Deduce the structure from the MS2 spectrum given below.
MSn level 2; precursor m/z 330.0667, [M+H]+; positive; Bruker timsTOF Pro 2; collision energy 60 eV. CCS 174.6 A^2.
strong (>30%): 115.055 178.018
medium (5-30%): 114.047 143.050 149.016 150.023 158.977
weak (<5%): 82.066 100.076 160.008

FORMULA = C15H17Cl2NO3
SMILES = O=C(C1CC1c1ccc(Cl)cc1Cl)N1CC(O)CC1CO
